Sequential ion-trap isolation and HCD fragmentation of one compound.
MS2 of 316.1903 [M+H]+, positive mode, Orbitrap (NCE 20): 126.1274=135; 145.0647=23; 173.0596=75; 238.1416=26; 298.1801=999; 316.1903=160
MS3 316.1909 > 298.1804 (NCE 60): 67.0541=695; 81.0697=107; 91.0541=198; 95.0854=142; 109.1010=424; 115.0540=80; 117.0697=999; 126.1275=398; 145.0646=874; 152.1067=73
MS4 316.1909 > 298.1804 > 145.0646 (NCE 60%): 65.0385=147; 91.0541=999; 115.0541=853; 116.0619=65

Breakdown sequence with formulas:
C19H26NO3+ -(H2O)-> C19H24NO2+ -(C9H15NO)-> C10H9O+
{"formula": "C19H25NO3", "smiles": "O=C(O)C(CC(=O)N1CC2CCCCC2C1)Cc1ccccc1", "name": "Mitiglinide"}
